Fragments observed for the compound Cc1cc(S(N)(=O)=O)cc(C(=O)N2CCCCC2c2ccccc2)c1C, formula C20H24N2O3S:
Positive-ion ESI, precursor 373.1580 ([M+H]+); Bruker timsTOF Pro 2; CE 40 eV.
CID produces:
> m/z 91.055 (46)
> m/z 93.070 (22)
> m/z 103.055 (22)
> m/z 120.082 (81)
> m/z 121.066 (37)
> m/z 167.017 (20)
> m/z 184.044 (126)
> m/z 212.039 (999)
